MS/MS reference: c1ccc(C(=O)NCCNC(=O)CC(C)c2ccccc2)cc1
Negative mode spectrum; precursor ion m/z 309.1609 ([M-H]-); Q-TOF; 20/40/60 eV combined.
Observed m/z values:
120.046  10 = C7H6NO-
162.093  10 = C10H12NO-
163.087  100 = C9H11N2O-
309.161  70 = C19H21N2O2-
Collision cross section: 178.4
